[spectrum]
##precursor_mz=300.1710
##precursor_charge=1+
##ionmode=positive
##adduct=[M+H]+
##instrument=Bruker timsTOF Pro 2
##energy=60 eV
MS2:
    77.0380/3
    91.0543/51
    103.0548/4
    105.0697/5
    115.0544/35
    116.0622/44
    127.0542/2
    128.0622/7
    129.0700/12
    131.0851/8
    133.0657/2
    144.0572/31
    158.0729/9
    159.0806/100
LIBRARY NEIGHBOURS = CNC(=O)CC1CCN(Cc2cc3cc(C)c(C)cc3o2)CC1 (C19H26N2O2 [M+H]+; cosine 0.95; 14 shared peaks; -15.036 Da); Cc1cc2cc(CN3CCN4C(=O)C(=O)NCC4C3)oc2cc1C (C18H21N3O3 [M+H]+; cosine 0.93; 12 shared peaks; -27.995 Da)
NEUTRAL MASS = 299.1634
FORMULA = C17H21N3O2
PRECURSOR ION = C17H22N3O2+
FRAGMENTS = 159.0806 C11H11O+; 116.0622 C9H8+; 115.0544 C9H7+
DIAGNOSTIC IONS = 77.0380 = phenyl
NAME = 1-{1-[(5,6-dimethyl-1-benzofuran-2-yl)methyl]azetidin-3-yl}imidazolidin-2-one
SMILES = Cc1cc2cc(CN3CC(N4CCNC4=O)C3)oc2cc1C
